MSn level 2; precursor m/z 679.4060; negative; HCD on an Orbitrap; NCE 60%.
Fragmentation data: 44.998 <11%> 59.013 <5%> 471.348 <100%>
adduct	[M+HCOO]-
neutral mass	634.4081
precursor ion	C37H59O11-
fragments	471.348 C30H47O4-, 59.013 C2H3O2-, 44.998 CHO2-
diagnostic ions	59.013 = acetate or sugar cross-ring ion
formula	C36H58O9
rdbe	8
class	Lipids and lipid-like molecules / Prenol lipids
smiles	CC1(C)CCC2(C(=O)OC3OC(CO)C(O)C(O)C3O)CCC3(C)C(=CCC4C5(C)CCC(O)C(C)(CO)C5CCC43C)C2C1
